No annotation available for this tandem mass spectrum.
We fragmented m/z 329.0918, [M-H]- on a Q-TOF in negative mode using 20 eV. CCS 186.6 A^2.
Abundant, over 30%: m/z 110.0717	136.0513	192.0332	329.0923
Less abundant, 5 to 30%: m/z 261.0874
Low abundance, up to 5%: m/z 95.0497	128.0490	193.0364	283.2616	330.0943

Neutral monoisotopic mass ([M-H]-): 329.0918 + 1.0073 = 330.0991 Da
74 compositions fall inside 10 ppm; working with C15H15ClN6O (-1.5 ppm; RDBE 11).
Main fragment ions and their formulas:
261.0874 C14H9N6-, loss of CH5ClO
192.0332 C9H7ClN3-, loss of C6H7N3O
136.0513 C6H6N3O-, loss of C9H8ClN3
110.0717 C5H8N3-, loss of C10H6ClN3O
Substructure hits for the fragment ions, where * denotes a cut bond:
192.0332 *Nc1ccn(-c2ccccc2Cl)n1
136.0513 *C(=O)Nc1c(C)n[nH]c1C
110.0717 *Nc1c(C)n[nH]c1C
Result: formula C15H15ClN6O, SMILES c1ccc(Cl)c(-n2ccc(NC(=O)Nc3c(C)n[nH]c3C)n2)c1
